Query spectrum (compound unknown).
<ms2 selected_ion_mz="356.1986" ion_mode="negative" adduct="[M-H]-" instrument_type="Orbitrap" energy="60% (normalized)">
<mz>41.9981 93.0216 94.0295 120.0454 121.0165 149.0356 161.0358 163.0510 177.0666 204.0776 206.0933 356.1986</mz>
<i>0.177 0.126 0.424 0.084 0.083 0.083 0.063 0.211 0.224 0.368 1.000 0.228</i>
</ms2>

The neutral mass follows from [M-H]- as 356.1986 + 1.0073 = 357.2059 Da.
Against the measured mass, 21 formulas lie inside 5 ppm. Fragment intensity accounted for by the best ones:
C17H28FN3O4 -1.4 ppm, 85%
C20H27N3O3 +1.8 ppm, 100%
C15H28ClN7O +4.2 ppm, 100%
C14H28N7O2P +4.7 ppm, 100%
Equal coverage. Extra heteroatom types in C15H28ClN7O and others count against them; C20H27N3O3 stands (+1.8 ppm, RDBE 9).
Going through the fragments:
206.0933 C10H12N3O2-, loss of C10H14O
204.0776 C10H10N3O2-, loss of C10H16O
177.0666 C9H9N2O2-, loss of C11H17NO
163.0510 C8H7N2O2-, loss of C12H19NO
94.0295 C5H4NO-, loss of C15H22N2O2
93.0216 C5H3NO-, loss of C15H23N2O2
41.9981 CNO-, loss of C19H26N2O2; cyanate
Parts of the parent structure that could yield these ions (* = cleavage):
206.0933 *N1CCN(C(=O)c2ccc(=O)[nH]c2)CC1
204.0776 *N1CCN(C(=O)c2ccc(=O)[nH]c2)CC1
94.0295 *c1ccc(=O)[nH]c1
93.0216 *c1ccc(=O)[nH]c1
Best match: O=C(c1ccc(=O)[nH]c1)N1CCN(C(=O)C2CC2C2CCCCC2)CC1 [C20H27N3O3]
Without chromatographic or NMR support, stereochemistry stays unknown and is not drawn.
